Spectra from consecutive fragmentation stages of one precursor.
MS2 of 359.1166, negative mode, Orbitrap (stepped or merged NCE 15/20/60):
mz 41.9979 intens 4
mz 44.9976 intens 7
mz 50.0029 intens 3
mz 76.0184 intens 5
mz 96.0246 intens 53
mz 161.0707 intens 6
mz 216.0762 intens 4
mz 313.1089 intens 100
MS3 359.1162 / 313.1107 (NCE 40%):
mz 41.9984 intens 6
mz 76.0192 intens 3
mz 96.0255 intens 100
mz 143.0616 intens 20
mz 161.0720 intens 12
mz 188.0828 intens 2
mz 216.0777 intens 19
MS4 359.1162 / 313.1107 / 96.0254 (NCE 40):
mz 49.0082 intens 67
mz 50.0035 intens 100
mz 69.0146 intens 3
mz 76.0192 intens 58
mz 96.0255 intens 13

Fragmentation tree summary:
C17H16FN4O4-, minus CH2O2 gives C16H14FN4O2-, minus C11H11N3O2 gives C5H3FN-
Question: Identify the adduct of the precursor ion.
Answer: [M+HCOO]-
Question: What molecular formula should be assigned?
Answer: C16H15FN4O2
Question: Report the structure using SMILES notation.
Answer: O=C(NCc1cncc(N2CCCC2=O)c1)c1cncc(F)c1
Question: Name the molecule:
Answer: 5-fluoro-N-{[5-(2-oxopyrrolidin-1-yl)pyridin-3-yl]methyl}pyridine-3-carboxamide
